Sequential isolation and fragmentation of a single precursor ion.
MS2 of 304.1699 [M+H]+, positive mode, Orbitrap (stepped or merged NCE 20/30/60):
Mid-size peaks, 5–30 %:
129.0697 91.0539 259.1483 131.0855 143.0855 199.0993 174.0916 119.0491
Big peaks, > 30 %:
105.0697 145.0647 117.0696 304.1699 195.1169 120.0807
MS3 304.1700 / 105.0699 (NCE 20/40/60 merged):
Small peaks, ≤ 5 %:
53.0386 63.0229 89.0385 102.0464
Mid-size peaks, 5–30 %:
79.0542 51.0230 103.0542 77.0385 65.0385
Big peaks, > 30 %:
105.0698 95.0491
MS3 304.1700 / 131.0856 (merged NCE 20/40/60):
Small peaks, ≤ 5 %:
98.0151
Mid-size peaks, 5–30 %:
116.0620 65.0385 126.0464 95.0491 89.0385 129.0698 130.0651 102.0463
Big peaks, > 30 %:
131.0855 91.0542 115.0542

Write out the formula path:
C21H22NO+, minus C11H11NO gives C10H11+
Give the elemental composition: C21H21NO. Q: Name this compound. Ubiquitin Isopeptidase Inhibitor II, F6. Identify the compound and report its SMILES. Cc1ccc(C=C2CNCC(=Cc3ccc(C)cc3)C2=O)cc1.
